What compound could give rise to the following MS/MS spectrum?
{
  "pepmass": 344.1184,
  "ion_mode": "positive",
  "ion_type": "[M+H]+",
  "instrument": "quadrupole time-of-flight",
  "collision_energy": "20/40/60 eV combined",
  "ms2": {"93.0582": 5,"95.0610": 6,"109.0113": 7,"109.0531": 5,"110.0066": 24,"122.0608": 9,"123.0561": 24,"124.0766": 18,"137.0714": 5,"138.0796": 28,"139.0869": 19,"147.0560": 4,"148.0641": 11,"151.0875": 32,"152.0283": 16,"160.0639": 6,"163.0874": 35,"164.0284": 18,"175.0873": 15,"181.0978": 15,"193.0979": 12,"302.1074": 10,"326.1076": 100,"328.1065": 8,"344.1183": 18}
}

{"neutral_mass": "343.1103", "precursor_ion": "C16H18N5O2S+", "fragments": "326.1076 C16H16N5OS+, 163.0874 C9H11N2O+, 151.0875 C8H11N2O+, 139.0869 C7H11N2O+, 124.0766 C7H10NO+", "neutral_losses": "H2O (water) to 326.1076", "formula": "C16H17N5O2S", "rdbe": "11", "groups": "amide, methoxy, aniline nitrogen, benzene ring, thiophene", "smiles": "COc1ccc(NC(C)=O)c(NCc2nc(-c3cccs3)n[nH]2)c1"}
